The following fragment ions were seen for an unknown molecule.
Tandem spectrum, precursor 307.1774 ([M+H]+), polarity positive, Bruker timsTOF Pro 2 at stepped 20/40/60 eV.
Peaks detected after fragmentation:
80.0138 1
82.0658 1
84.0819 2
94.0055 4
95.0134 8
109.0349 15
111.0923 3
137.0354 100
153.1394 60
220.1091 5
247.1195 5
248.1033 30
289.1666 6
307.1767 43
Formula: C15H22N4O3
Rdbe: 7
Groups: amide; piperidine
Smiles: Cn1nc(C(=O)N2CCCC(C(=O)NCCC)C2)ccc1=O
Name: 1-(1-methyl-6-oxo-1,6-dihydropyridazine-3-carbonyl)-N-propylpiperidine-3-carboxamide
